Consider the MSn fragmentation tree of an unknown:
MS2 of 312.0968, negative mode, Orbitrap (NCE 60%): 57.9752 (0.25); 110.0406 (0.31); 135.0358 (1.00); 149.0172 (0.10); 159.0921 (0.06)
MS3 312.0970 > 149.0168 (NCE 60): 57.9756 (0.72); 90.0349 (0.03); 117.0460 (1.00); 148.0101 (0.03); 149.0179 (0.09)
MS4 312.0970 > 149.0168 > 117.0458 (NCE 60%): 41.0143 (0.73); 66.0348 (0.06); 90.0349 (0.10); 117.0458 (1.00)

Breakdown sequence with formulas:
C17H15FN3S- -(C10H10FN)-> C7H5N2S- -(S)-> C7H5N2-
1. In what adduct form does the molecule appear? [M-H]-
2. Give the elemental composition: C17H16FN3S
3. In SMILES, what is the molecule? Fc1ccccc1NC(=S)NCCc1c[nH]c2ccccc12
